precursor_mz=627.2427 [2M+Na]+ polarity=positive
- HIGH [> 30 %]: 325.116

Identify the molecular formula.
C16H18N2O4
Write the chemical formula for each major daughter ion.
325.116 C16H18N2NaO4+
MS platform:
Bruker timsTOF Pro 2
Which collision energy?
20 eV
CCS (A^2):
228.4
